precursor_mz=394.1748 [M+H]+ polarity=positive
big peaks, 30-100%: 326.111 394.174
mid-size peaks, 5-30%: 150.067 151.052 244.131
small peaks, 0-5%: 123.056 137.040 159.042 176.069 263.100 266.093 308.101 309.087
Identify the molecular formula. C20H22F3N3O2. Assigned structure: Cc1nc(C(=O)N(Cc2ccccc2C(F)(F)F)C2CCCC2)c(=O)[nH]c1C. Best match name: N-cyclopentyl-5,6-dimethyl-3-oxo-N-{[2-(trifluoromethyl)phenyl]methyl}-3,4-dihydropyrazine-2-carboxamide. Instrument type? Bruker timsTOF Pro 2. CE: 20 eV. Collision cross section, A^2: 186.0.
